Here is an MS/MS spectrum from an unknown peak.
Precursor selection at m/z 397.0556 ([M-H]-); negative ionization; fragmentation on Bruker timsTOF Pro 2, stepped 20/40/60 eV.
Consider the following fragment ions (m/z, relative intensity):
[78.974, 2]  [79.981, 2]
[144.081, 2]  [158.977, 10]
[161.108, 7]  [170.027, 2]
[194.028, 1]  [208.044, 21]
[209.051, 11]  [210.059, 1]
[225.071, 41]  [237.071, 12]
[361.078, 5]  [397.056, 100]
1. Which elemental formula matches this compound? C18H20Cl2N2O2S
2. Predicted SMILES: NS(=O)(=O)c1ccc2c(c1)C(NCCc1cc(Cl)cc(Cl)c1)CCC2
